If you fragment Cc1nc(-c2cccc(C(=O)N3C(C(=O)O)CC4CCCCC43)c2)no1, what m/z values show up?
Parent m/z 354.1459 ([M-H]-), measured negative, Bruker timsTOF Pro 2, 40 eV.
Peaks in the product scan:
HIGH: m/z 83.024 / 241.134 / 266.130 / 268.144
MID: m/z 116.039 / 159.056 / 265.121 / 268.153
